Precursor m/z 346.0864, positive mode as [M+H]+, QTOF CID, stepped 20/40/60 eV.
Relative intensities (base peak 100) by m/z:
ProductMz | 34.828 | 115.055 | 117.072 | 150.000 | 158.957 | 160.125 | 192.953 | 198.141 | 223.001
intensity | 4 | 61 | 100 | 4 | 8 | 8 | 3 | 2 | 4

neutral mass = 345.0783
fragments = 115.055 C9H7+
formula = C16H15N3O4S
groups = sulfonamide, benzene ring, furan
smiles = O=S(=O)(NCc1noc(-c2ccco2)n1)C1CC1c1ccccc1
